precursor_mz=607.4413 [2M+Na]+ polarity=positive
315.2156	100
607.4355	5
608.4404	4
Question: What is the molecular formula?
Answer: C16H28N4O
Question: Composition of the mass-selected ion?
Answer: C32H56N8NaO2+
Question: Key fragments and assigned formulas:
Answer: 315.2156 C16H28N4NaO+
Question: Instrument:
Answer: Bruker timsTOF Pro 2
Question: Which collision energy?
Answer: 20 eV
Question: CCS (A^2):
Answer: 272.4
